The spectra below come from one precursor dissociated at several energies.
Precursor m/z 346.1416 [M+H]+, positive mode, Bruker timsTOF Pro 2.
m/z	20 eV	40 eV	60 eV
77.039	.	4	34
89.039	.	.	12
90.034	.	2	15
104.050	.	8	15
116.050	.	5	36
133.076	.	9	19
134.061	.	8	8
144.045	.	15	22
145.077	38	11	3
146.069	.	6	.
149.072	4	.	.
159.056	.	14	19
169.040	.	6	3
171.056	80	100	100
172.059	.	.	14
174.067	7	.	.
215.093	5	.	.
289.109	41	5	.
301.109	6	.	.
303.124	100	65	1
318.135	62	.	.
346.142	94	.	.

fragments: 171.056 C10H7N2O+, 145.077 C9H9N2+, 104.050 C7H6N+, 90.034 C6H4N+, 77.039 C6H5+
formula: C18H15N7O
smiles: Cn1nnnc1-c1cccc(NC(=O)c2cnn(-c3ccccc3)c2)c1
